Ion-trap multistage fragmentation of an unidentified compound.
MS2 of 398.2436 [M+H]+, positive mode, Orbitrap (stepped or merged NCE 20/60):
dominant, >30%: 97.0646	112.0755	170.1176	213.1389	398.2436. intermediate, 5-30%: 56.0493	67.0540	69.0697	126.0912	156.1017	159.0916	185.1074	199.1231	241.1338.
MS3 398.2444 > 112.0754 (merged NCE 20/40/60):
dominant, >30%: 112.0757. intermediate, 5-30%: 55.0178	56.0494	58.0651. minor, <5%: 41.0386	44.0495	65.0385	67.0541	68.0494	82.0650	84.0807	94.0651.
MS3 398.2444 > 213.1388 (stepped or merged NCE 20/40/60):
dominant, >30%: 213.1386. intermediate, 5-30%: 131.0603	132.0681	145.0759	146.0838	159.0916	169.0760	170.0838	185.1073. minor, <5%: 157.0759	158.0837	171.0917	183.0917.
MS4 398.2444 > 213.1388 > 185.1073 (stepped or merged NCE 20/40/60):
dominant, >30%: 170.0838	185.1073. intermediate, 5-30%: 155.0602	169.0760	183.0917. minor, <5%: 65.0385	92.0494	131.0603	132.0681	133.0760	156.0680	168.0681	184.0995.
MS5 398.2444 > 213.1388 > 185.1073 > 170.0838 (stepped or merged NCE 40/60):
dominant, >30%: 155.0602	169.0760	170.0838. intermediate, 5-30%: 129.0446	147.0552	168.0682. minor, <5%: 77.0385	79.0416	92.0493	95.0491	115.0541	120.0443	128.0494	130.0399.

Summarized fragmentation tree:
C23H32N3O3+ -(C17H22N2O2)-> C6H10NO+
C23H32N3O3+ -(C9H15NO3)-> C14H17N2+ -(C2H4)-> C12H13N2+ -(CH3)-> C11H10N2+
1. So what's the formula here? C23H31N3O3
2. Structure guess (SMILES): O=C(Cn1c(C2CCCCC2)nc2ccccc21)N1CCOC2(CCOCC2)C1
